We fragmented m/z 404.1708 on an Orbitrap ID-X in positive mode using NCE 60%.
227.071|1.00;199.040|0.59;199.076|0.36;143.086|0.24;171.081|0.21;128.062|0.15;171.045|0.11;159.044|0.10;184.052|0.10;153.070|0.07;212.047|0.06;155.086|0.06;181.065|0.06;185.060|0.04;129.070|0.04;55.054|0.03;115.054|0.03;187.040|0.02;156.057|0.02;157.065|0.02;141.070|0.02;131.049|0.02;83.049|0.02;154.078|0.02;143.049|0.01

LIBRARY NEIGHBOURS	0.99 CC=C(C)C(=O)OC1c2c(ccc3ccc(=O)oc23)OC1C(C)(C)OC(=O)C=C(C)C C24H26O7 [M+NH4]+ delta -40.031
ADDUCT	[M+NH4]+
FORMULA	C21H22O7
FRAGMENTS	227.071 C14H11O3+, 212.047 C13H8O3+, 199.076 C13H11O2+, 199.040 C12H7O3+, 184.052 C12H8O2+, 171.081 C12H11O+, 171.045 C11H7O2+, 159.044 C10H7O2+
CLASS	Coumarins and derivatives / Pyranocoumarins
SMILES	CC=C(C)C(=O)OC1C(OC(C)=O)c2c(ccc3ccc(=O)oc23)OC1(C)C
NAME	DL-Praeruptorin A
REPORTED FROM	Peucedanum japonicum
